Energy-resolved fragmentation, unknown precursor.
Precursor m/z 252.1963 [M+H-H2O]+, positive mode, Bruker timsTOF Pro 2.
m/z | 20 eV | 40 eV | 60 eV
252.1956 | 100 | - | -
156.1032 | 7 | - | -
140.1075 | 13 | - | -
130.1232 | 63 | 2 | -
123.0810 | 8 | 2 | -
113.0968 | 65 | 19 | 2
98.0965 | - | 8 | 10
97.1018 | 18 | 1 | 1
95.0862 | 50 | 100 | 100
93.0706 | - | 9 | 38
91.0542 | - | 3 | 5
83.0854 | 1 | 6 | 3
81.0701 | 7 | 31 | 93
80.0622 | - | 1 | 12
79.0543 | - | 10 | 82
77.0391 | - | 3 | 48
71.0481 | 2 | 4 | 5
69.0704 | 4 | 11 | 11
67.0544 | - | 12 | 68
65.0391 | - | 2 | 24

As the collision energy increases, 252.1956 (C15H26NO2+) gives way to 95.0862 (C7H11+) as the dominant ion.
Main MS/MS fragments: 140.1075 C8H14NO+; 130.1232 C7H16NO+; 113.0968 C7H13O+; 98.0965 C6H12N+; 97.1018 C7H13+; 95.0862 C7H11+; 93.0706 C7H9+; 81.0701 C6H9+. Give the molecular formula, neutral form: C15H27NO3. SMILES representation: CC(NC(=O)CC1(O)CCCCC1)C1CCOCC1.
